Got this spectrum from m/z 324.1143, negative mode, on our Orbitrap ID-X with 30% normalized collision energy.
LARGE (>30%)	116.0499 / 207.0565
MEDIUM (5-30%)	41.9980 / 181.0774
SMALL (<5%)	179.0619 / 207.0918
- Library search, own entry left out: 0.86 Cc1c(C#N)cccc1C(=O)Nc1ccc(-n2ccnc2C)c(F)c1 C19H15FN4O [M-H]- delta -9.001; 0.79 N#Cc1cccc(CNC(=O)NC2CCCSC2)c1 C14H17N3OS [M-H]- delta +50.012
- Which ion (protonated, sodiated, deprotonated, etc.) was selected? [M-H]-
- Possible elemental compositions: C13H16F5N3O (+0.7 ppm), C14H25Cl2NO3 (+1.3 ppm), C18H16FN3O2 (-3.3 ppm), C8H20ClN9OS (+4.8 ppm); 25 CHNOPSFCl formulas within 5 ppm
- Empirical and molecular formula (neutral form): C18H16FN3O2
- Characteristic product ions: 41.9980 = cyanate
- Which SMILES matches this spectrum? Cc1ccc(NC(=O)CNC(=O)c2c[nH]c3ccccc23)cc1F
